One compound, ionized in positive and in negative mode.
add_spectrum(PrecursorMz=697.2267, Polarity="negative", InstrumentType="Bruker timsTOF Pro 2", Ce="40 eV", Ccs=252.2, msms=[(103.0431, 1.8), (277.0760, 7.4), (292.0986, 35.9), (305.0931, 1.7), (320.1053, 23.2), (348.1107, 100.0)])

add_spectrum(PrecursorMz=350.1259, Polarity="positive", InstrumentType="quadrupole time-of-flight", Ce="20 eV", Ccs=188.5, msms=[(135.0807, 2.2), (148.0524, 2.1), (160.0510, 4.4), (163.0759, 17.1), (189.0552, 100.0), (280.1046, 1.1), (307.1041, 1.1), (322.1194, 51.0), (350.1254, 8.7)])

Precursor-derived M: 349.1170 from 697.2267 as [2M-H]-, 349.1186 from 350.1259 as [M+H]+.
- Suggest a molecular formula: C18H15N5O3
- Assign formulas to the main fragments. from the [2M-H]- precursor, 348.1107 C18H14N5O3-
- Please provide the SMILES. COc1ccc2oc(C)c(C(=O)Nc3cccc(-c4nnn[nH]4)c3)c2c1
